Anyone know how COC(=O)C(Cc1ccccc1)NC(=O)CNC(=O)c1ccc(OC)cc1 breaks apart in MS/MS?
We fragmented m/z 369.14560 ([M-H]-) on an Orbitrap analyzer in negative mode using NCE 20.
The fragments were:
41.99794	9
67.02947	3
91.05442	3
116.04971	3
142.06471	3
150.05476	95
164.07030	15
174.05466	5
186.05449	40
189.06541	2
207.07575	100
293.12747	65
294.11148	7
337.11694	19
369.14337	6
